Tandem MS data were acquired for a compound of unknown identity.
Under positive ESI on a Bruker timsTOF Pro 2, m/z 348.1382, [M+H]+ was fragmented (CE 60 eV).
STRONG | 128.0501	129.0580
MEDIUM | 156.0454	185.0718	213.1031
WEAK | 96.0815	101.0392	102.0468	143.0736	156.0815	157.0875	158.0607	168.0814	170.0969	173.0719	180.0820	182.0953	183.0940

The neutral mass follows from [M+H]+ as 348.1382 - 1.0073 = 347.1309 Da.
For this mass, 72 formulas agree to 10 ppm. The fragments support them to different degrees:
C15H15F2N7O +0.9 ppm, 100%
C17H19ClFN5 -1.1 ppm, 100%
C17H21N3O3S +1.6 ppm, 100%
C12H16F3N7O2 -2.4 ppm, 100%
C15H18FN7S -5.5 ppm, 100%
Although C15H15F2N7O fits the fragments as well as C17H21N3O3S does, the formula is C17H21N3O3S (+1.6 ppm, RDBE 9).
Observed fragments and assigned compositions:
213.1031 C13H13N2O+, loss of C4H9NO2S
185.0718 C11H9N2O+, loss of C6H13NO2S
173.0719 C10H9N2O+, loss of C7H13NO2S
156.0454 C10H6NO+, loss of C7H16N2O2S
129.0580 C9H7N+, loss of C8H15N2O3S
128.0501 C9H6N+, loss of C8H16N2O3S
96.0815 C6H10N+, loss of C11H12N2O3S
Suggested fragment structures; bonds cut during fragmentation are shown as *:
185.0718 *CNC(=O)c1ccc2ncccc2c1
173.0719 *NC(=O)c1ccc2ncccc2c1
156.0454 *C(=O)c1ccc2ncccc2c1
129.0580 *c1ccc2ncccc2c1
In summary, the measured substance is CS(=O)(=O)N1CCC(CNC(=O)c2ccc3ncccc3c2)CC1, of composition C17H21N3O3S.
